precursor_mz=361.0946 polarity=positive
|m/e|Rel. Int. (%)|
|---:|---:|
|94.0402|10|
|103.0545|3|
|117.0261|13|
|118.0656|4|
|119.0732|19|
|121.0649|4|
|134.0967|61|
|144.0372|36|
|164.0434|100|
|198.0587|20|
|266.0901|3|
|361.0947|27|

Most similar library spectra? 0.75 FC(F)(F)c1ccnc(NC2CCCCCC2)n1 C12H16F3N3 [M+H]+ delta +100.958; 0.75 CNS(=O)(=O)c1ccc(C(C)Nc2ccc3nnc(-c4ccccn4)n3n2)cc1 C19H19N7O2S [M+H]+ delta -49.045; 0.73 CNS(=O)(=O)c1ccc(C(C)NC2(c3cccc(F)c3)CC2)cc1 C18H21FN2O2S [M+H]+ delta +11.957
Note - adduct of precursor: [M+H]+
State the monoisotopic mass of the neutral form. 360.0868
Elemental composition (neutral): C14H15F3N4O2S
Q: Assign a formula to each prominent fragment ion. 198.0587 C9H12NO2S+, 164.0434 C5H5F3N3+, 144.0372 C5H4F2N3+, 118.0656 C8H8N+, 103.0545 C8H7+, 94.0402 C4H4N3+
How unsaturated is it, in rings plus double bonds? 8
What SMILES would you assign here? CNS(=O)(=O)c1ccc(C(C)Nc2nccc(C(F)(F)F)n2)cc1
Which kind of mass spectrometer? Bruker timsTOF Pro 2
Collision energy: stepped 20/40/60 eV
CCS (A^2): 182.6
